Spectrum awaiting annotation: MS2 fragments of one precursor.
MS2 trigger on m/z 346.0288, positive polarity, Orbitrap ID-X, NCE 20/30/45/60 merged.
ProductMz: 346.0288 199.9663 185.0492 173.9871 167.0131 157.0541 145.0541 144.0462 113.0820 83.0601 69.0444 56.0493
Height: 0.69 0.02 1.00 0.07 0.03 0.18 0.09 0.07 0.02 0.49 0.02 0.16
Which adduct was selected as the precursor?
[M+H]+
What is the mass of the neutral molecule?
345.0218
Give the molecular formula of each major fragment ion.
185.0492 C6H9N4OS+; 173.9871 C7H6Cl2N+; 157.0541 C5H9N4S+; 145.0541 C4H9N4S+; 144.0462 C4H8N4S+
How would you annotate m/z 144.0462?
C4H8N4S+
What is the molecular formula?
C12H13Cl2N5OS
Deduced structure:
CCc1nnc(SCC(=O)Nc2cc(Cl)cc(Cl)c2)n1N
